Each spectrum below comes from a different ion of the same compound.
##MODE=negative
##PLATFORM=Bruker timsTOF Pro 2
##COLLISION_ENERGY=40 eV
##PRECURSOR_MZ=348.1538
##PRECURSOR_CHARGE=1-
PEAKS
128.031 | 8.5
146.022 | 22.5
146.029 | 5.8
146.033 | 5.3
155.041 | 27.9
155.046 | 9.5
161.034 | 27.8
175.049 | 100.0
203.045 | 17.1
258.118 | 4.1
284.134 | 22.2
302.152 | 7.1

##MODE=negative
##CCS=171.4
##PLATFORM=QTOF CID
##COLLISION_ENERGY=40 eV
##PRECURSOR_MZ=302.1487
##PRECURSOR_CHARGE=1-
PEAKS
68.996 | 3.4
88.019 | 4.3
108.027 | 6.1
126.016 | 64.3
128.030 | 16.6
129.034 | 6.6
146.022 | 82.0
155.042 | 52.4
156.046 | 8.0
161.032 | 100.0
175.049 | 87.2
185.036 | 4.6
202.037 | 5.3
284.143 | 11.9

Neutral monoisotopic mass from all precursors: 303.1556 from 348.1538 as [M+HCOO]-, 303.1560 from 302.1487 as [M-H]-.
FORMULA: C14H20F3N3O
FRAGMENTS: from the [M+HCOO]- precursor, 175.049 C7H6F3N2-; 161.034 C6H4F3N2-; 155.041 C7H5F2N2-; 146.022 C6H3F3N-; 128.031 C6H4F2N-
SMILES: OC(CNc1cccc(C(F)(F)F)n1)CN1CCCCC1
NAME: 1-(piperidin-1-yl)-3-{[6-(trifluoromethyl)pyridin-2-yl]amino}propan-2-ol
